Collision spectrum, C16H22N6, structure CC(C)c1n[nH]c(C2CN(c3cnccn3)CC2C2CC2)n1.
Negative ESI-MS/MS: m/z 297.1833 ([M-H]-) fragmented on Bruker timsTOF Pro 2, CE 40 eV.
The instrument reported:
{"mass_to_charge": [94.042, 108.057, 123.081, 124.088, 136.089, 149.096, 160.088, 173.095, 174.104, 175.112, 188.120, 190.135, 281.153, 297.184], "ab": [8, 2, 13, 5, 6, 6, 7, 4, 78, 17, 23, 100, 18, 33], "ion": ["C4H4N3-", "C5H6N3-", "C6H9N3-", "C6H10N3-", "C7H10N3-", "C8H11N3-", "C9H10N3-", "C10H11N3-", "C10H12N3-", "C10H13N3-", "C11H14N3-", "C11H16N3-", "C15H17N6-", "C16H21N6-"]}
CCS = 190.0
